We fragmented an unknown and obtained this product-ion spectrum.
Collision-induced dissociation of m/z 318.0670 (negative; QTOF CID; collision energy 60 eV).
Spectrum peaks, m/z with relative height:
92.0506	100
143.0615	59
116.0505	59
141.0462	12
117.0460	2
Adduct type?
[M-H]-
What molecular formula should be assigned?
C13H13N5O3S
Give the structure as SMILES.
CCc1nc(NS(=O)(=O)c2cnn(-c3ccccc3)c2)no1
